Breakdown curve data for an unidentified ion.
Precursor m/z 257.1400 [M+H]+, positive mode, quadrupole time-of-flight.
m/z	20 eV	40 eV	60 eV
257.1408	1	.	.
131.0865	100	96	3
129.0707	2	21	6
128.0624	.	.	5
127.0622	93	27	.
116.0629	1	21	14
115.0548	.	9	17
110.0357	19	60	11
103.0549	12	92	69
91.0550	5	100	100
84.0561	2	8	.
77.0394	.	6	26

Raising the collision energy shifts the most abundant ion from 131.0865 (C10H11+) to 91.0550 (C7H7+).
FRAGMENTS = 131.0865 C10H11+, 129.0707 C10H9+, 127.0622 C4H7N4O+, 116.0629 C9H8+, 115.0548 C9H7+, 110.0357 C4H4N3O+, 103.0549 C8H7+, 91.0550 C7H7+
FORMULA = C14H16N4O
SMILES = O=C(Nc1cn[nH]c1)NC1(c2ccccc2)CCC1
